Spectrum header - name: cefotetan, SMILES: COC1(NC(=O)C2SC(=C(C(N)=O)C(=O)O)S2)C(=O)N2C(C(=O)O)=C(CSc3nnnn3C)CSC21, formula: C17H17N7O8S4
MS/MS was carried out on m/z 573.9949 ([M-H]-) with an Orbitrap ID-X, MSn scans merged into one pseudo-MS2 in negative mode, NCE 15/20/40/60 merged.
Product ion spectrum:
m/z|RelativeIntensity|assignment
70.983|43|C2HNS-
73.970|100|
130.950|31|C3HNOS2-
157.937|67|C4NO2S2-
174.940|45|
175.948|84|C4H2NO3S2-
300.958|40|
413.988|60|
